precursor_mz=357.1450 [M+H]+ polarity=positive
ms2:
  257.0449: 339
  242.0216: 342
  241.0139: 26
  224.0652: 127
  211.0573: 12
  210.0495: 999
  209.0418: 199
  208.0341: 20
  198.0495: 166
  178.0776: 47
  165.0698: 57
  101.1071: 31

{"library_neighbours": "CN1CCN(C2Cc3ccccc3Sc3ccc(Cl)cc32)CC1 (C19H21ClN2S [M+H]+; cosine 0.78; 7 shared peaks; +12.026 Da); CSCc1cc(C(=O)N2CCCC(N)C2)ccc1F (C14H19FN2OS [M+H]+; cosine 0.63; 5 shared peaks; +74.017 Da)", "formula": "C20H24N2S2", "class": "Organoheterocyclic compounds > Benzothiepins > Dibenzothiepins", "smiles": "CSc1ccc2c(c1)C(N1CCN(C)CC1)Cc1ccccc1S2", "instrument": "Orbitrap ID-X", "collision_energy": "NCE 60%"}
